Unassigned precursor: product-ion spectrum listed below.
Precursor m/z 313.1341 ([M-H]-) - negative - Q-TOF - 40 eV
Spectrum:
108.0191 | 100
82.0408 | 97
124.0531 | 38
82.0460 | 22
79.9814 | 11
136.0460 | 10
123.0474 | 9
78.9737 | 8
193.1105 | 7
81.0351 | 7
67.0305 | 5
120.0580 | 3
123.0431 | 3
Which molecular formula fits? C13H22N4O3S
Write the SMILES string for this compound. CCCCS(=O)(=O)N1CCC(n2ccc(NC(C)=O)n2)C1
What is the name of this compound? N-{1-[1-(butane-1-sulfonyl)pyrrolidin-3-yl]-1H-pyrazol-3-yl}acetamide
